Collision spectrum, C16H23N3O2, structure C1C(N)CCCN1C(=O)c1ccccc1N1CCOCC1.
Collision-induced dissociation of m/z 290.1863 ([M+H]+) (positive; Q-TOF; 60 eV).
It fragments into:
BEGIN PEAKS
77.0393 , 0.401 = C6H5+
91.0550 , 0.634
103.0548 , 0.114 = C8H7+
104.0502 , 0.110 = C7H6N+
105.0341 , 0.267 = C7H5O+
105.0703 , 0.156
106.0665 , 0.073 = C7H8N+
115.0548 , 0.433 = C9H7+
117.0593 , 1.000 = C8H7N+
127.0549 , 0.079 = C10H7+
128.0500 , 0.108 = C9H6N+
130.0655 , 0.183 = C9H8N+
132.0454 , 0.213 = C8H6NO+
132.0812 , 0.271 = C9H10N+
142.0654 , 0.073 = C10H8N+
143.0733 , 0.283 = C10H9N+
144.0811 , 0.334 = C10H10N+
146.0603 , 0.180 = C9H8NO+
154.0655 , 0.109 = C11H8N+
160.0762 , 0.202 = C10H10NO+
END PEAKS
Collision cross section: 163.3
